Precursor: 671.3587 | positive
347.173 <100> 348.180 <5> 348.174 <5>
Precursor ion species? [2M+Na]+. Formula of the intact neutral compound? C20H24N2O2. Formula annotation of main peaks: 347.173 C20H24N2NaO2+. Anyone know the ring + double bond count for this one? 10. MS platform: Bruker timsTOF Pro 2. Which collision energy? 20 eV. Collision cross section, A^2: 283.4.
